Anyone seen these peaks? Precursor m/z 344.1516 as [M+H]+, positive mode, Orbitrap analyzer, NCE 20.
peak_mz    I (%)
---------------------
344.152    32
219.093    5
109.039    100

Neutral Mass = 343.1445
Candidate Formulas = C17H18FN5O2 (-0.4 ppm), C9H22FN7O4S (+1.5 ppm), C19H22ClN3O (-2.4 ppm), C12H18F5N5O (+3.4 ppm); 26 CHNOPSFCl formulas within 5 ppm
Formula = C17H18FN5O2
Fragments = 219.093 C12H12FN2O+, 109.039 C5H5N2O+
Smiles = Cn1cc(C(=O)NC2CCN(c3nc4c(F)cccc4o3)CC2)cn1
